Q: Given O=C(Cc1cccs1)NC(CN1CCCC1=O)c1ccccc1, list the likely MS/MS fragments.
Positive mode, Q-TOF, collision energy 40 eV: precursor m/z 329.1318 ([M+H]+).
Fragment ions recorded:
mz[188.1074] = 100
mz[120.0810] = 19
mz[170.0967] = 16
mz[160.1125] = 16
mz[187.1233] = 11
mz[91.0546] = 9
mz[105.0699] = 9
mz[97.0109] = 8
mz[69.0337] = 8
mz[131.0859] = 7
mz[171.0809] = 6
mz[132.0815] = 6
mz[159.0806] = 6
mz[103.0544] = 5
mz[144.0819] = 5
mz[86.0600] = 5
CCS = 174.5
